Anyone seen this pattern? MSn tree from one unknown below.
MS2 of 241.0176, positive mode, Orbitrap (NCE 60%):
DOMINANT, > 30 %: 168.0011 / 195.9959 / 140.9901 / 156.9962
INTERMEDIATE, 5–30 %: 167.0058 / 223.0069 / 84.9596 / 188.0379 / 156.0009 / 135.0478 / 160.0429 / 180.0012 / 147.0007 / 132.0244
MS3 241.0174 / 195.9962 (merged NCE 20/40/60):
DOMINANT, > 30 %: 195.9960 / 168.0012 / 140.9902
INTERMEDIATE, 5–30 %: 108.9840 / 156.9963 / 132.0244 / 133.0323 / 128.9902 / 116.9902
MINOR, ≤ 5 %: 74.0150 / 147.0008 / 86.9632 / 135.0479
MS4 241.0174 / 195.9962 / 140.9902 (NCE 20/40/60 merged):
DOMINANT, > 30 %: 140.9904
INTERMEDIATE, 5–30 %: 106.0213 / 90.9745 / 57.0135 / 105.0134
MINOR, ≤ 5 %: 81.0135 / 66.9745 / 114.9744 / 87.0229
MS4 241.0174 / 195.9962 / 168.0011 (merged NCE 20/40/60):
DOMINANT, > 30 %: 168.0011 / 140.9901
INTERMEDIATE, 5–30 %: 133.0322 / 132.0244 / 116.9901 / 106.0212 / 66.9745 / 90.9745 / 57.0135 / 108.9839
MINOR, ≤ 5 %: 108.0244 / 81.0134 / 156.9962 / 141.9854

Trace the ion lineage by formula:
C10H7ClFN2O2+, minus CH3NO gives C9H4ClFNO+, minus C2HNO gives C7H3ClF+
C10H7ClFN2O2+, minus CH3NO gives C9H4ClFNO+, minus CO gives C8H4ClFN+
ADDUCT: [M+H]+
FORMULA: C10H6ClFN2O2
SMILES: O=C(O)c1cn[nH]c1-c1ccc(F)c(Cl)c1
